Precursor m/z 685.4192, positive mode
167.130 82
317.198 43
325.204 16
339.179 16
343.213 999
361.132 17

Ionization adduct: [2M+H]+. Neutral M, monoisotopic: 342.2056. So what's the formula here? C19H26N4O2. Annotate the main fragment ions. 343.213 C19H27N4O2+; 317.198 C17H25N4O2+; 167.130 C8H15N4+. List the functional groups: amide, alcohol, benzene ring. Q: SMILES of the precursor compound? Cn1c(CNC(=O)C(C)(O)CCc2ccccc2)nnc1C1CCC1. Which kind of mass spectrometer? Bruker timsTOF Pro 2. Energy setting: 40 eV. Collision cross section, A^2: 256.4.
